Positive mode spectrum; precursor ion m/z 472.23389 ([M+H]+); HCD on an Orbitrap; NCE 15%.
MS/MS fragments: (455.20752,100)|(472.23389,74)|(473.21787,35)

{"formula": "C27H29N5O3", "neutral_losses": "H3N (ammonia) to 455.20752", "name": "Zanubrutinib", "smiles": "C=CC(=O)N1CCC(C2CCNc3c(C(N)=O)c(-c4ccc(Oc5ccccc5)cc4)nn32)CC1"}
